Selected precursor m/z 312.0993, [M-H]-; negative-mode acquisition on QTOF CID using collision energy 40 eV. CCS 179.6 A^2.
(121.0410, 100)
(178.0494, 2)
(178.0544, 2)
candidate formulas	C16H15N3O4 (+1.0 ppm), C14H17F2N3OS (+1.7 ppm), C19H14F3N (-4.0 ppm), C16H18ClF2NO (+6.6 ppm), C14H14F3N3O2 (+8.8 ppm); 45 CHNOPSFCl formulas within 10 ppm
formula	C16H15N3O4
smiles	COC(=O)c1ccc(C(=O)N2CCc3nc[nH]c(=O)c3C2)cc1
name	methyl 4-{4-oxo-3H,4H,5H,6H,7H,8H-pyrido[4,3-d]pyrimidine-6-carbonyl}benzoate
